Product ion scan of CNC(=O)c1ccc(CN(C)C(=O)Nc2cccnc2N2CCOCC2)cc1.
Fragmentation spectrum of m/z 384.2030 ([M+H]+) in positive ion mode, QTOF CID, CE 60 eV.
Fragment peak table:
91.0292  8 "C5H3N2+", 93.0453  9 "C5H5N2+", 107.0610  8 "C6H7N2+", 119.0245  13 "C6H3N2O+", 120.0559  86 "C6H6N3+", 120.0812  100 "C8H10N+", 134.0719  37 "C7H8N3+", 135.0555  8 "C7H7N2O+", 136.0509  24 "C6H6N3O+", 148.0763  10 "C9H10NO+", 162.0668  84 "C8H8N3O+", 206.0933  16 "C10H12N3O2+"
Ion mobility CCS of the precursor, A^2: 192.3
